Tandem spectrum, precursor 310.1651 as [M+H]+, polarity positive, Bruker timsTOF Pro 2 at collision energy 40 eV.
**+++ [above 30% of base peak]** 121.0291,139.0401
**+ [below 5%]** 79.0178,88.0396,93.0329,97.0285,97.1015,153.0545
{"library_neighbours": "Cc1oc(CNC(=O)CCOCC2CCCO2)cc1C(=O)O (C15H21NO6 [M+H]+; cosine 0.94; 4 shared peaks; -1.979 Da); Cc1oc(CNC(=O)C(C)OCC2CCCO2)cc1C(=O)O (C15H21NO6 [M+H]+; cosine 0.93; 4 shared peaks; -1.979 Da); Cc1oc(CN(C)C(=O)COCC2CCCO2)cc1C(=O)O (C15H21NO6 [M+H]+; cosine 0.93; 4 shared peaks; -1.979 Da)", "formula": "C16H23NO5", "fragments": "139.0401 C7H7O3+, 121.0291 C7H5O2+", "groups": "carboxylic acid; amide; furan", "smiles": "Cc1oc(CNC(=O)COC2CCCC(C)C2)cc1C(=O)O", "name": "2-methyl-5-({2-[(3-methylcyclohexyl)oxy]acetamido}methyl)furan-3-carboxylic acid"}
